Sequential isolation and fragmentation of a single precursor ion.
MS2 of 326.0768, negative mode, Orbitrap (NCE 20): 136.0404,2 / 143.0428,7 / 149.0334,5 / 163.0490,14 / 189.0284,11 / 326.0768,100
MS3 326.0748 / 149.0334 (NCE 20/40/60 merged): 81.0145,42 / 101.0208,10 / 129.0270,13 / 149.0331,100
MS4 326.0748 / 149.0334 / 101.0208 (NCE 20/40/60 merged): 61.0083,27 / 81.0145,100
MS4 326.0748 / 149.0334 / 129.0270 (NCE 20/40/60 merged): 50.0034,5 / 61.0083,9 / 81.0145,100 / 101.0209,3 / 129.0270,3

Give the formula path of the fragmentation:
C14H11F3N3O3-, minus C9H7NO3 gives C5H4F3N2-, minus FHN2 gives C5H3F2-
C14H11F3N3O3-, minus C9H7NO3 gives C5H4F3N2-, minus FH gives C5H3F2N2-
adduct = [M-H]-
formula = C14H12F3N3O3
smiles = Cc1cc(C(F)(F)F)nn1CC(=O)Nc1ccc2c(c1)OCO2
